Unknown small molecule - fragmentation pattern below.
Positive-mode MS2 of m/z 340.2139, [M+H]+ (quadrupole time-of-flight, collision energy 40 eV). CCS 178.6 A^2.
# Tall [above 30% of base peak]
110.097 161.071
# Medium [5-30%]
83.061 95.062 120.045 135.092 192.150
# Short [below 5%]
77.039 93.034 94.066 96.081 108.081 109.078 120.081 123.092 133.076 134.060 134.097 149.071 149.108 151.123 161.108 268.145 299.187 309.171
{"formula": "C19H25N5O", "groups": "tertiary amine, benzene ring, piperidine, imidazole", "name": "N-methyl-N-{[(2R,3S)-1-methyl-2-(1-methyl-1H-imidazol-5-yl)piperidin-3-yl]methyl}-1,3-benzoxazol-2-amine", "smiles": "CN(CC1CCCN(C)C1c1cncn1C)c1nc2ccccc2o1"}
